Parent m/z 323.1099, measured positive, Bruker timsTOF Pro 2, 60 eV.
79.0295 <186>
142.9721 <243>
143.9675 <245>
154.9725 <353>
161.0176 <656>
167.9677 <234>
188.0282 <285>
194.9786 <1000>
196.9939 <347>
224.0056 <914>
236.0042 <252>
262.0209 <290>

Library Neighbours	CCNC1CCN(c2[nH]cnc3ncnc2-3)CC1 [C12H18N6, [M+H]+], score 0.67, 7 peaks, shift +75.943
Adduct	[M+H]+
Formula	C15H19ClN4S
Precursor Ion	C15H20ClN4S+
Smiles	CCC1CN(c2ccc(-c3ccc(Cl)s3)nn2)CCC1N
